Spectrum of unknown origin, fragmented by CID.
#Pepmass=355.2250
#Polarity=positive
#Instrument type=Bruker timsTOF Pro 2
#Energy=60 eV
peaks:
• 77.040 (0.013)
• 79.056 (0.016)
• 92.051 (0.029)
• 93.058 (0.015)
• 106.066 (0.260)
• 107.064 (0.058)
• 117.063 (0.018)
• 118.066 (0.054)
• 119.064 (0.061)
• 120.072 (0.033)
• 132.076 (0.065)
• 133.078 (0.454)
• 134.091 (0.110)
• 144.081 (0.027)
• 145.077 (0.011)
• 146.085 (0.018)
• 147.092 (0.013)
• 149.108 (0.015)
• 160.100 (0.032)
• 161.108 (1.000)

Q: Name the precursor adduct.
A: [M+H]+
Q: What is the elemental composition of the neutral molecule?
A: C19H26N6O
Q: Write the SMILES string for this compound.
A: NC(=O)c1cnn2c1CC(CNCc1ccc(N3CCCC3)nc1)CC2
